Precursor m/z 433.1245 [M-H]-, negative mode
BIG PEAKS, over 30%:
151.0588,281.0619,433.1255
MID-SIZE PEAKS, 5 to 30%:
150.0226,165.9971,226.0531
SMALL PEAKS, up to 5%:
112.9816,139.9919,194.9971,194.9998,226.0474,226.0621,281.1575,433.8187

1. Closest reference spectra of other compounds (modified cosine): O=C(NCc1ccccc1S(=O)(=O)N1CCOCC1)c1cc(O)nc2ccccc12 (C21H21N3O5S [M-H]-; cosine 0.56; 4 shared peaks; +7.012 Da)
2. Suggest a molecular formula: C21H26N2O4S2
3. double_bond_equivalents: 10
4. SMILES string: O=C(NCc1ccc(S(=O)(=O)N2CCOCC2)cc1)c1cc2c(s1)CCCCC2
5. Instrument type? Bruker timsTOF Pro 2
6. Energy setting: stepped 20/40/60 eV
7. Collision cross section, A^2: 216.2
